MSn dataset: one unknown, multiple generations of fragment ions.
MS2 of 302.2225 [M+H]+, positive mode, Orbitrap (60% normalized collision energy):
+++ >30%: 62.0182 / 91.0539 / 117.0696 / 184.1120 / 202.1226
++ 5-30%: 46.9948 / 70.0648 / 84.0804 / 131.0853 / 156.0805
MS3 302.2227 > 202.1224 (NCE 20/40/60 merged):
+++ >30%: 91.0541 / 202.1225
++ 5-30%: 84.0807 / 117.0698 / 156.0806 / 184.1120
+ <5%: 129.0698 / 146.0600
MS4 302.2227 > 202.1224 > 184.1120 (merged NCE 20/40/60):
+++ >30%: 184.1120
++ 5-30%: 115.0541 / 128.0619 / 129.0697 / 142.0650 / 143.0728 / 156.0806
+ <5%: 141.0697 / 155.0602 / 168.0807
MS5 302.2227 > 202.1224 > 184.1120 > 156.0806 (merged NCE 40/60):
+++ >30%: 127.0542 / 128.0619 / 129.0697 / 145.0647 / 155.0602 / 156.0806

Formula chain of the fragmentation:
C18H28N3O+ -(C5H12N2)-> C13H16NO+ -(H2O)-> C13H14N+ -(C2H4)-> C11H10N+
Question: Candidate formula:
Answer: C18H27N3O
Question: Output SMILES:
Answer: CN1CCN(C(=O)N2CCCCC(c3ccccc3)C2)CC1
